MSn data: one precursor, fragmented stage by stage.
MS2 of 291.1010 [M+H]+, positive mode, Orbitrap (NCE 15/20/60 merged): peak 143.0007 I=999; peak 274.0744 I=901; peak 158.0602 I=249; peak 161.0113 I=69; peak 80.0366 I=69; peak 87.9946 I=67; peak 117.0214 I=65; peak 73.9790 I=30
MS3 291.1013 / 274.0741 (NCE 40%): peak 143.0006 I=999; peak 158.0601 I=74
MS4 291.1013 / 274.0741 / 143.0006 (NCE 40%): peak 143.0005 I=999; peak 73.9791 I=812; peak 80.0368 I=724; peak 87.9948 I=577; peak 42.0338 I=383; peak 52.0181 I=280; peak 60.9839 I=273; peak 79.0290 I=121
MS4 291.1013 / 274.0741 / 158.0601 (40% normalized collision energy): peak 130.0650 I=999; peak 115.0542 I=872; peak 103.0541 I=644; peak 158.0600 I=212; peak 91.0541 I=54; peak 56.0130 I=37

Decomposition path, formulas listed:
C14H16ClN4O+, minus H3N gives C14H13ClN3O+, minus C9H9N gives C5H4ClN2O+
C14H16ClN4O+, minus H3N gives C14H13ClN3O+, minus C4H5ClN2 gives C10H8NO+
1. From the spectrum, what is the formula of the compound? C14H15ClN4O
2. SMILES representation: Cn1ncc(Cl)c1C(=O)NC1Cc2ccccc2C1N
